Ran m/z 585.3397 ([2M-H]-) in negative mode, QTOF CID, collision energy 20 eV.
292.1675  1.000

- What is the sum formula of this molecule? C15H23N3O3
- What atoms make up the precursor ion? C30H45N6O6-
